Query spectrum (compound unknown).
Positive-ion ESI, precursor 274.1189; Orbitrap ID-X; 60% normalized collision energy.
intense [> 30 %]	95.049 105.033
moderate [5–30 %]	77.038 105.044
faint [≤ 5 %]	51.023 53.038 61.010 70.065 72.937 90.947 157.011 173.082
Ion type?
[M+H]+
Neutral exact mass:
273.1113
Ion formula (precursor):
C14H16N3O3+
Write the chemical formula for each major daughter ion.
105.044 C6H5N2+; 105.033 C7H5O+; 95.049 C6H7O+; 77.038 C6H5+; 53.038 C4H5+
Interpret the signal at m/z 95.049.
C6H7O+
How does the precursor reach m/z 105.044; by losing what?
C8H11NO3
List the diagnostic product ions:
105.033 = benzoyl; 77.038 = phenyl
Elemental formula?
C14H15N3O3
Rings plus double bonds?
9
Which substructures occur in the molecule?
amide; benzene ring; piperidine
2D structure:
O=C(c1ccccc1)N1CCC(c2n[nH]c(=O)o2)CC1
